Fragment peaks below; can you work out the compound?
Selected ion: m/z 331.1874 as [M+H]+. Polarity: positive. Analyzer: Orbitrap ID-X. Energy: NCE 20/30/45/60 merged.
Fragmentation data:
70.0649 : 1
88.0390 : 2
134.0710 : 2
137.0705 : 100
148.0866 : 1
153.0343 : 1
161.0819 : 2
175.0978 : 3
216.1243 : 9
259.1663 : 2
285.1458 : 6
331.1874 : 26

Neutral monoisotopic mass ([M+H]+): 331.1874 - 1.0073 = 330.1801 Da
15 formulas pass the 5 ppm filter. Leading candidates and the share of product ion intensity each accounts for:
C16H22N6O2 -0.9 ppm, 99%
C11H23ClN10 +1.7 ppm, 87%
C13H23FN6O3 -4.4 ppm, 88%
Going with C16H22N6O2 here - most fragments fit it, -0.9 ppm off, RDBE 9.
Proposed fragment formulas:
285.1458 C14H17N6O+, loss of C2H6O
216.1243 C11H14N5+, loss of C5H9NO2
137.0705 C7H9N2O+, loss of C9H14N4O
Structural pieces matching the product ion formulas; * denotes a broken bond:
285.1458 *Nc1cnn(C2CCN(C(=O)c3c(C)nn(C)c3C)C2)c1
137.0705 *C(=O)c1c(C)nn(C)c1C
Structure: CC(=O)Nc1cnn(C2CCN(C(=O)c3c(C)nn(C)c3C)C2)c1 (C16H22N6O2).
